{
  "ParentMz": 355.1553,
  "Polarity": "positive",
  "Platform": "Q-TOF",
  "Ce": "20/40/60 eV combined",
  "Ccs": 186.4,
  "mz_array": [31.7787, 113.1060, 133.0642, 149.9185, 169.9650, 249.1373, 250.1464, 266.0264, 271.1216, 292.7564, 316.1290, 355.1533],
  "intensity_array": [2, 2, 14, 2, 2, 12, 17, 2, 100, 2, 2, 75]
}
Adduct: [M+Na]+
Candidate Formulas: C9H23ClF2N8O (+2.8 ppm), C17H21FN4O2 (+3.7 ppm), C14H25FN4O2S (-6.5 ppm), C14H22F6N2 (-7.9 ppm), C10H18F2N10O (+8.3 ppm); 39 CHNOPSFCl formulas within 10 ppm
Formula: C17H21FN4O2
Smiles: Cc1noc(C2CN(C(=O)c3cc(C)c(F)c(C)c3)CCN2C)n1
